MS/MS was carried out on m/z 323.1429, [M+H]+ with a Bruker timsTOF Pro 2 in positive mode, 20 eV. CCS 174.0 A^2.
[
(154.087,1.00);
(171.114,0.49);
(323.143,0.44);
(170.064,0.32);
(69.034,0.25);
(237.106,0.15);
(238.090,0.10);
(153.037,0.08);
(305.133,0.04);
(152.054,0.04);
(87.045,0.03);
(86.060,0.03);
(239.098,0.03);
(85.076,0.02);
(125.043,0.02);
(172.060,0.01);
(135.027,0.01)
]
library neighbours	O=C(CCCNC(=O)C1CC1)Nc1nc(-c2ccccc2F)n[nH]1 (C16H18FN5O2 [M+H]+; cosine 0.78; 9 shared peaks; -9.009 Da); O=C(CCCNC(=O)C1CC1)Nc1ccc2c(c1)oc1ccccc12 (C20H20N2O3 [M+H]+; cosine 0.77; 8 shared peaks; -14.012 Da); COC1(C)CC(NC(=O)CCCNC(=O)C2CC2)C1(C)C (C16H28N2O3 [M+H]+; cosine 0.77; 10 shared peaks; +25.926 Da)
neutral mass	322.1351
formula	C16H22N2O3S
fragments	171.114 C8H15N2O2+, 170.064 C8H12NOS+, 154.087 C8H12NO2+
groups	amide, thiophene
smiles	O=C(CCCNC(=O)C1CC1)NCC1OCCc2sccc21
